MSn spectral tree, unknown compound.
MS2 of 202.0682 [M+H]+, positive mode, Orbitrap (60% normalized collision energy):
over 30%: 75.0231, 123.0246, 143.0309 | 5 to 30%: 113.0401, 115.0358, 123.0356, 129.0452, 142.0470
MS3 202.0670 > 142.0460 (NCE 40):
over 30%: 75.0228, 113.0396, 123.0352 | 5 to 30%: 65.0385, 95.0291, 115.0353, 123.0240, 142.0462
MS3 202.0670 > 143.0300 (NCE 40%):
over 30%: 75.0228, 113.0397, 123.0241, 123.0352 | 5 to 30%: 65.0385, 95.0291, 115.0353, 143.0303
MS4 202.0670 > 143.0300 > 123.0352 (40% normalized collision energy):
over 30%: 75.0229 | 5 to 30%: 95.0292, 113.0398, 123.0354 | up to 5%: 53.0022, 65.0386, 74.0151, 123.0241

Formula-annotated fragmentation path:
C9H10F2NO2+ -(C2H4O2)-> C7H6F2N+
C9H10F2NO2+ -(C2H5NO)-> C7H5F2O+
- Write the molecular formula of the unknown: C9H9F2NO2
- Which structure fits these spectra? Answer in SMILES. NC(CC(=O)O)c1c(F)cccc1F
